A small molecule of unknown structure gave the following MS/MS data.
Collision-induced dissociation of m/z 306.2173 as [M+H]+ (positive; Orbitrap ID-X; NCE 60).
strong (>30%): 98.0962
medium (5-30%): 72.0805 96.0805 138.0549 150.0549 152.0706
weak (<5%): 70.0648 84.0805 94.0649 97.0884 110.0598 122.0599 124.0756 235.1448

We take [M+H]+, so the intact neutral weighs 306.2173 - 1.0073 = 305.2100 Da.
Neutral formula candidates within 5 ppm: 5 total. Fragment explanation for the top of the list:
C17H27N3O2 -1.0 ppm, 99%
C12H28ClN7 +1.8 ppm, 75%
C10H27N9S -3.2 ppm, 77%
C10H24FN9O +4.1 ppm, 79%
C14H28FN3O3 -4.7 ppm, 76%
Only C17H27N3O2 explains m/z 152.0706, assigning it to C8H10NO2+; C10H24FN9O does not.
Best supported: C17H27N3O2, mass error -1.0 ppm, RDBE 6.
Peak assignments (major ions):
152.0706 C8H10NO2+, loss of C9H18N2
150.0549 C8H8NO2+, loss of C9H20N2
138.0549 C7H8NO2+, loss of C10H20N2
122.0599 C7H8NO+, loss of C10H20N2O
110.0598 C6H8NO+, loss of C11H20N2O
98.0962 C6H12N+, loss of C11H16N2O2
96.0805 C6H10N+, loss of C11H18N2O2
84.0805 C5H10N+, loss of C12H18N2O2; tetrahydropyridinium (piperidine type)
72.0805 C4H10N+, loss of C13H18N2O2
Putative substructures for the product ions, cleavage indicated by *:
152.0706 *Cc1cc(=O)c(O)c(C*)n1C
150.0549 *Cc1cc(=O)c(O)c(C*)n1C
98.0962 *CN1CCCCC1
96.0805 *CN1CCCCC1
Confirmed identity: 3-hydroxy-1-methyl-6-(piperidin-1-ylmethyl)-2-(pyrrolidin-1-ylmethyl)pyridin-4(1H)-one, C17H27N3O2, Cn1c(CN2CCCCC2)cc(=O)c(O)c1CN1CCCC1
